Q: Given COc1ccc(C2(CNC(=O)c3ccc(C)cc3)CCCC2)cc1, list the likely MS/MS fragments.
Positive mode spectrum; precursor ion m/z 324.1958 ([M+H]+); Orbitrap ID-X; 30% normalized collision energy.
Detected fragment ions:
  81.0696 | 4
  93.0696 | 10
  119.0488 | 100
  121.0645 | 96
  136.0754 | 77
  189.1272 | 14
  216.1382 | 7
